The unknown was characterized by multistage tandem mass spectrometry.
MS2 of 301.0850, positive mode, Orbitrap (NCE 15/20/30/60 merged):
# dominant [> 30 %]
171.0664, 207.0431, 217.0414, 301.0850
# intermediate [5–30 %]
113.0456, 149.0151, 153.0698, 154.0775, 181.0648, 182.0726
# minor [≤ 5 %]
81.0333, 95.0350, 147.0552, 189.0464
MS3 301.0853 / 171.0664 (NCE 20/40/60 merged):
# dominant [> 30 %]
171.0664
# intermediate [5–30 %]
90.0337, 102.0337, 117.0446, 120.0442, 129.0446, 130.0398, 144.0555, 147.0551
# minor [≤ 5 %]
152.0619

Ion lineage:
C15H14ClN4O+, minus C6H7ClO gives C9H7N4+
Fragmented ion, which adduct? [M+H]+
Suggest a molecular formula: C15H13ClN4O
What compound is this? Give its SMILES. Clc1ccccc1C1CC(c2ccco2)n2ncnc2N1
